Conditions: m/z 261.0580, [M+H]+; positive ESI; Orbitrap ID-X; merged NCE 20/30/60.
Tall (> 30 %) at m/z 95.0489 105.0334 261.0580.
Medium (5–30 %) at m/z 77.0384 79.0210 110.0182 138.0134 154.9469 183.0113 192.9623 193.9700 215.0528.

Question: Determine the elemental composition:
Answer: C14H12O3S
Question: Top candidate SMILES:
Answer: c1ccc(C(=O)c2ccc(C(C)C(=O)O)s2)cc1
Question: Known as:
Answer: tiaprofenic acid
